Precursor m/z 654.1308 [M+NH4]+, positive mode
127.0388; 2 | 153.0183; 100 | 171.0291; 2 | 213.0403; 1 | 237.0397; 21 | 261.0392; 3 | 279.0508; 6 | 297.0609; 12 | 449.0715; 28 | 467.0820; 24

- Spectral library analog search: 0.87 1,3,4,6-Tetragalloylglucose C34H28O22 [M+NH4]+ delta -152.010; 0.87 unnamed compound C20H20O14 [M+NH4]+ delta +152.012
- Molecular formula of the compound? C27H24O18
- Biosynthetic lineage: Shikimates and Phenylpropanoids; Phenolic acids (C6-C1); Gallotannins
- Which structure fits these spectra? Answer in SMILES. O=C(OCC1OC(OC(=O)c2cc(O)c(O)c(O)c2)C(OC(=O)c2cc(O)c(O)c(O)c2)C(O)C1O)c1cc(O)c(O)c(O)c1
- Which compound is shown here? 1,2,6-Trigalloylglucose
- MS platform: Orbitrap ID-X
- Collision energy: NCE 20%
